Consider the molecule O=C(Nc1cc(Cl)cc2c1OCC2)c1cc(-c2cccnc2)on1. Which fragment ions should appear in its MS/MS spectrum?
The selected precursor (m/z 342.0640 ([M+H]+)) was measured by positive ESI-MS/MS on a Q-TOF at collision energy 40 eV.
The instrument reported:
78.035:2[C5H4N+] 79.043:10[C5H5N+] 92.050:3 102.035:2[C7H4N+] 104.050:2[C7H6N+] 105.046:5 106.029:4[C6H4NO+] 119.061:6[C7H7N2+] 129.046:11[C8H5N2+] 147.056:100[C8H7N2O+] 263.070:3 278.093:3[C16H12N3O2+]
